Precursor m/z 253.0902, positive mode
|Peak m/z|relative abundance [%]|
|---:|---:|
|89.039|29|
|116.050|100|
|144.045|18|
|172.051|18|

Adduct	[M+H]+
Candidate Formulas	C6H16N6OS2 (+0.9 ppm), C11H10F2N4O (+2.6 ppm), C5H12F4N4O3 (-6.5 ppm), C6H13FN6O2S (+9.7 ppm); 19 CHNOPSFCl formulas within 10 ppm
Formula	C11H10F2N4O
Precursor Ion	C11H11F2N4O+
Smiles	C(NC(=O)c1cc(-c2ccncc2)[nH]n1)C(F)F
Name	N-(2,2-difluoroethyl)-5-(pyridin-4-yl)-1H-pyrazole-3-carboxamide
Instrument	Bruker timsTOF Pro 2
Collision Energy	40 eV
Ccs	159.9
